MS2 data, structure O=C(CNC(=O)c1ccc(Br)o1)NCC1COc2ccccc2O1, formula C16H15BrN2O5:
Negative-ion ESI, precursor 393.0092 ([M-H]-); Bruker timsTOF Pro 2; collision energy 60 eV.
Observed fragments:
# HIGH, above 30% of base peak
78.919,109.031
# MID, 5-30%
108.021
# LOW, below 5%
108.043
